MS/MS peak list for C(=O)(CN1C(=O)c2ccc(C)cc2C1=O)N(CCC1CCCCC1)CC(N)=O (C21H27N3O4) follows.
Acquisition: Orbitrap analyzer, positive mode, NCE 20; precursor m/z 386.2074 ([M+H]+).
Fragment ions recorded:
{(44.049,3) (109.101,4)[C8H13+] (140.143,6)[C9H18N+] (174.055,68)[C10H8NO2+] (202.050,24)[C11H8NO3+] (233.092,100)[C12H13N2O3+] (245.092,19)[C13H13N2O3+] (341.186,26)[C20H25N2O3+] (369.181,39)[C21H25N2O4+]}
